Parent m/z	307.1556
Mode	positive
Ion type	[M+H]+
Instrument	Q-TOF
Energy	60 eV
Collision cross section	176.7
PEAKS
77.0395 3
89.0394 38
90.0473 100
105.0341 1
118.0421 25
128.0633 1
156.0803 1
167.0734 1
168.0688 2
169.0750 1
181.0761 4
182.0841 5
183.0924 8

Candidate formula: C18H18N4O. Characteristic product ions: 77.0395 = phenyl. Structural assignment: Cc1cc(C)n(Cc2ccc(C(=O)Nc3cccnc3)cc2)n1. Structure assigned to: 4-[(3,5-dimethyl-1H-pyrazol-1-yl)methyl]-N-(pyridin-3-yl)benzamide.
